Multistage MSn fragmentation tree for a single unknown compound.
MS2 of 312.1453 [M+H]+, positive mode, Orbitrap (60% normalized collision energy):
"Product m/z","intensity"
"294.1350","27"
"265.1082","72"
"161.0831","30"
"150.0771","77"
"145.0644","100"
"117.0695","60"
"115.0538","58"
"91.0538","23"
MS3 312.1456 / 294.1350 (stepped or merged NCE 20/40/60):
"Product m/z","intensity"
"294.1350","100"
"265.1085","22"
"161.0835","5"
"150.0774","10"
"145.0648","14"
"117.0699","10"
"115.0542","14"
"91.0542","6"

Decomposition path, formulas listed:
C16H18N5O2+, minus H2O gives C16H16N5O+
What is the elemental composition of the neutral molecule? C16H17N5O2
Connectivity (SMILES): Cn1cnc2c(NCC(O)c3ccc4c(c3)CCO4)ncnc21
